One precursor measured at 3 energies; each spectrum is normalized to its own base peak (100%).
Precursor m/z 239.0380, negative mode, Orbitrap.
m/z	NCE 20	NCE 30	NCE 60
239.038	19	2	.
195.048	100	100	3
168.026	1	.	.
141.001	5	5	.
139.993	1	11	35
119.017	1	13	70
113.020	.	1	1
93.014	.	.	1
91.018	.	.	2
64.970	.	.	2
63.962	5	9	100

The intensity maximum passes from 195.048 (C10H11O2S-) at low energy to 63.962 (O2S-) at high energy.
{"adduct": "[M-H]-", "fragments": "195.048 C10H11O2S-; 139.993 C6H4O2S-; 119.017 C4H7O2S-; 63.962 O2S-", "formula": "C11H12O4S", "name": "4-(cyclobutanesulfonyl)benzoic acid", "smiles": "O=C(O)c1ccc(S(=O)(=O)C2CCC2)cc1"}
